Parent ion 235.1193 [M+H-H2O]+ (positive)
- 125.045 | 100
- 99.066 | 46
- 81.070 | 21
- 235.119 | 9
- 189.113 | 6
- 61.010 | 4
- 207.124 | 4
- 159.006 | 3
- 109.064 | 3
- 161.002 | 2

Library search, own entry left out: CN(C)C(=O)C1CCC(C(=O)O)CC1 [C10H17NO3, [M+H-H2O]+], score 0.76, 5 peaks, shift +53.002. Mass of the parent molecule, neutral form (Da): 252.1222. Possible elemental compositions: C11H16N4O3 (+1.4 ppm), C9H18F2N4S (+2.2 ppm), C6H17ClN8O (+4.8 ppm); 5 CHNOPSFCl formulas within 5 ppm. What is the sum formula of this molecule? C11H16N4O3. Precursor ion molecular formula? C11H15N4O2+. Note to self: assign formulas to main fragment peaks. 207.124 C10H15N4O+; 189.113 C10H13N4+; 125.045 C4H5N4O+; 99.066 C3H7N4+; 81.070 C6H9+. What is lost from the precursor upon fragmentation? CO (carbon monoxide) to 207.124; CH2O2 (formic acid (or H2O + CO)) to 189.113. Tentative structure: Cc1nc(NC(=O)C2CCCC(C(=O)O)C2)n[nH]1. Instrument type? Orbitrap ID-X. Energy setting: NCE 45.
